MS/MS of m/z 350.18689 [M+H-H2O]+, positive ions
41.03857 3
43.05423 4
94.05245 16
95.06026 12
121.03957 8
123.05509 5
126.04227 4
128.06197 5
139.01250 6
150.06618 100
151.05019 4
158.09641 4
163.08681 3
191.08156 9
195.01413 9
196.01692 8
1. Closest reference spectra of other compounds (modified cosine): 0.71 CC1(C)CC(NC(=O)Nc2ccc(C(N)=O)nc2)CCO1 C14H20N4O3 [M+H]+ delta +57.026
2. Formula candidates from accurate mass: C12H27FN7O3P (+1.3 ppm), C21H25N3O3 (+1.6 ppm), C15H26N7O2P (+4.4 ppm); 24 CHNOPSFCl formulas within 5 ppm
3. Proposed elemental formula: C21H25N3O3
4. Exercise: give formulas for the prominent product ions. 191.08156 C10H11N2O2+; 158.09641 C11H12N+; 150.06618 C7H8N3O+; 128.06197 C10H8+; 123.05509 C6H7N2O+; 121.03957 C6H5N2O+; 95.06026 C5H7N2+; 94.05245 C5H6N2+
5. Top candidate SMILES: CC(C)C(=O)Nc1cc(C(=O)N2CCC(O)(c3ccccc3)CC2)ccn1
6. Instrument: Orbitrap ID-X
7. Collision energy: NCE 60%
